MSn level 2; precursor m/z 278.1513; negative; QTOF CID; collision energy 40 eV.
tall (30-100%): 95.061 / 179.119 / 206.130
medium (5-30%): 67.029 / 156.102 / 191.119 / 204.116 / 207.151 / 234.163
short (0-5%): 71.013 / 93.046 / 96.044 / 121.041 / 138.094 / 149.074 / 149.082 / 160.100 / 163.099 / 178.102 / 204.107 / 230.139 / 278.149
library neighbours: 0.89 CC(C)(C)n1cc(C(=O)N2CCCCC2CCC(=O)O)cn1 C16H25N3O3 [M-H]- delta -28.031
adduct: [M-H]-
formula: C14H21N3O3
fragments: 206.130 C11H16N3O-, 179.119 C10H15N2O-, 95.061 C5H7N2-
smiles: CCn1cc(C(=O)N2CCCCC2CCC(=O)O)cn1
